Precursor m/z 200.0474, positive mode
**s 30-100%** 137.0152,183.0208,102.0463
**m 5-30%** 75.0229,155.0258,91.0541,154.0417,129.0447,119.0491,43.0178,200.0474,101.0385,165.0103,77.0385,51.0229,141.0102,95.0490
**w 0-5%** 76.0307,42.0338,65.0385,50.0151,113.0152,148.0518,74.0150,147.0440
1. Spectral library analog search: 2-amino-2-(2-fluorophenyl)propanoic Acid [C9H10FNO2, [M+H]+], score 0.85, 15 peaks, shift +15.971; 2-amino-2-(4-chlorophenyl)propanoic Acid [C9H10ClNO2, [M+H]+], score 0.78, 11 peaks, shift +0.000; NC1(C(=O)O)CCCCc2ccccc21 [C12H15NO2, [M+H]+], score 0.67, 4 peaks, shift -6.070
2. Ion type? [M+H]+
3. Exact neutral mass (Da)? 199.0400
4. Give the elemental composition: C9H10ClNO2
5. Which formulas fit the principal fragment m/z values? 183.0208 C9H8ClO2+, 137.0152 C8H6Cl+, 102.0463 C8H6+
6. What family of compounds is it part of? Organic acids and derivatives / Carboxylic acids and derivatives
7. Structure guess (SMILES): c1ccc(Cl)c(C(C)(N)C(=O)O)c1
8. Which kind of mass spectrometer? Orbitrap ID-X, MSn scans merged into one pseudo-MS2
9. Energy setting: merged NCE 15/20/40/60
